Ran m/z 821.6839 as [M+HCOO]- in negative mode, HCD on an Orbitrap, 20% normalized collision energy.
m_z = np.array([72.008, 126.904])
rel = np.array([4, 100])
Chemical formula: C15H11I4NO4. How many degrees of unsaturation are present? 9. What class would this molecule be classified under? Amino acids, peptides, and analogues. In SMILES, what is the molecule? NC(Cc1cc(I)c(Oc2cc(I)c(O)c(I)c2)c(I)c1)C(=O)O. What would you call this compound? L-thyroxine.
